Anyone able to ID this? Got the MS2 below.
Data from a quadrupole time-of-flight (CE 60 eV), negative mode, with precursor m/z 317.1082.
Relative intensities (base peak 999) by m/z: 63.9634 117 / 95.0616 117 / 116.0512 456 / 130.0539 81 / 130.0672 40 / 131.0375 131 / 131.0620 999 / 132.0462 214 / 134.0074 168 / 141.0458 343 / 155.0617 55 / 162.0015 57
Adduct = [M-H]-
Formula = C15H18N4O2S
Groups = nitrile; sulfonamide; benzene ring; pyrazole
Smiles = Cc1cc(C#N)ccc1S(=O)(=O)NC(C)c1cn(C)nc1C
